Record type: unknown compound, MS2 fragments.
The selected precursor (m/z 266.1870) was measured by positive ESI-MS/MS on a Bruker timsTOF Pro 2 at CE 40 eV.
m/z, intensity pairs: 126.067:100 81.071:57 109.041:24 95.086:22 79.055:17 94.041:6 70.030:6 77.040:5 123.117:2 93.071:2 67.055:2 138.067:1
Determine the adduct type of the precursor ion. [M+H]+. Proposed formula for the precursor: C14H24N3O2+. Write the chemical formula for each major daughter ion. 126.067 C5H8N3O+; 109.041 C5H5N2O+; 81.071 C6H9+. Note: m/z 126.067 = C5H8N3O+. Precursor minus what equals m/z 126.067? C9H16O. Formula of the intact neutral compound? C14H23N3O2. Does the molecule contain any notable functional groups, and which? alcohol, methoxy, aniline nitrogen, pyrimidine. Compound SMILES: COc1ccnc(NC(CCO)C2CCCCC2)n1.
